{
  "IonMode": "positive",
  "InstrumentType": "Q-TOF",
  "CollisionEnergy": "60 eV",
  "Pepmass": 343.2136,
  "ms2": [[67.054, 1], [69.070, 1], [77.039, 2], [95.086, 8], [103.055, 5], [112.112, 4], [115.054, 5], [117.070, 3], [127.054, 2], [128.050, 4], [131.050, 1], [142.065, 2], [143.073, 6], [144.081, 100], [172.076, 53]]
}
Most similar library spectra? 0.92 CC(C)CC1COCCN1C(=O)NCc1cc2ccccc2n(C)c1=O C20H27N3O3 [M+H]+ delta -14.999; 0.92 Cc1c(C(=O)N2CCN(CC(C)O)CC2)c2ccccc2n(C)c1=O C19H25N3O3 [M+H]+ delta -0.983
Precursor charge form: [M+H]+
From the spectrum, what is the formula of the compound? C19H26N4O2
Mass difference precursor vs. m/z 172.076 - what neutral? C8H17N3O
Substructure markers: 77.039 = phenyl
Compound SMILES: C(N)C(NC(=O)NCc1cc2ccccc2n(C)c1=O)C1CCCC1
